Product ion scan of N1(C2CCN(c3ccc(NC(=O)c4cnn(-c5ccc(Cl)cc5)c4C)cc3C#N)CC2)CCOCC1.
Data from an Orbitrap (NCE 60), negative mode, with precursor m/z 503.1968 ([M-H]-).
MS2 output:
mz,intensity,formula
64.0188,41,C4H2N-
126.0112,100,
150.0112,16,
157.0638,15,C9H7N3-
164.0270,10,
191.0374,97,C10H8ClN2-
